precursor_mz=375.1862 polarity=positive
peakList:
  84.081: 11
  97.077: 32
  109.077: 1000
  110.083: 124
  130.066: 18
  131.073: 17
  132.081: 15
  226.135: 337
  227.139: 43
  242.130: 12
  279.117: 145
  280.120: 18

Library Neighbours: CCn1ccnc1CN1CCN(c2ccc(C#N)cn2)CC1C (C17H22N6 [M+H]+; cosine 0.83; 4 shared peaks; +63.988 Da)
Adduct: [M+H]+
Candidate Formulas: C11H22F4N8O2 (-3.4 ppm), C19H26N4O2S (+3.4 ppm), C14H32FN2O4PS (-4.1 ppm), C18H28ClFN2O3 (+4.5 ppm); 79 CHNOPSFCl formulas within 10 ppm
Formula: C19H26N4O2S
Smiles: Cc1cc(CN2CCc3cc(S(=O)(=O)N4CCCCC4)ccc32)n(C)n1
Instrument: Bruker timsTOF Pro 2
Collision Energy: 40 eV
Ccs: 201.1
